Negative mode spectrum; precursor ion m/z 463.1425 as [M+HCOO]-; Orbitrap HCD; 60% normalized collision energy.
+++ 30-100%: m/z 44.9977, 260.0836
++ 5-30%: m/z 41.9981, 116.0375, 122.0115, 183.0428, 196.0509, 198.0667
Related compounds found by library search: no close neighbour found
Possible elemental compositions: C23H19FN4O3 (+0.4 ppm), C13H25F3N6O2S2 (+2.5 ppm), C11H28ClN8O3PS (+2.8 ppm), C12H22ClF3N8O3 (-3.0 ppm), C18H22N6O4S (+4.7 ppm); 95 CHNOPSFCl formulas within 5 ppm
Molecular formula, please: C23H19FN4O3
Deduce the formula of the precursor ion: C24H20FN4O5-
Determine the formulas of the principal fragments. 260.0836 C13H11FN3O2-; 198.0667 C11H8N3O-; 196.0509 C11H6N3O-
What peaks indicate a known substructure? 41.9981 = cyanate
Canonical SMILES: C#CCNC(=O)c1cccc(-c2noc(C3CC(=O)N(C)C3c3ccc(F)cc3)n2)c1
